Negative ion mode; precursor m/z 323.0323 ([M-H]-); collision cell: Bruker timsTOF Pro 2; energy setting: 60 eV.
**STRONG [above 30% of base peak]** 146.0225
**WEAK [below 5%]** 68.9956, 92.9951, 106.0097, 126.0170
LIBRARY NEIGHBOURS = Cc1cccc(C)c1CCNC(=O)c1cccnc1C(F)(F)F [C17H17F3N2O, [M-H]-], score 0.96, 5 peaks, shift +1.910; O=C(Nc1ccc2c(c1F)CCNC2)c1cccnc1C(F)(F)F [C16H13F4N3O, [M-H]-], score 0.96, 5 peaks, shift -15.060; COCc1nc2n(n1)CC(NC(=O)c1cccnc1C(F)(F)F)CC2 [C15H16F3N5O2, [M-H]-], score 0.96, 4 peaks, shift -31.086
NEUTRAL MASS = 324.0392
FORMULA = C11H11F3N2O4S
SMILES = C=CCN(CC(=O)O)S(=O)(=O)c1cccnc1C(F)(F)F
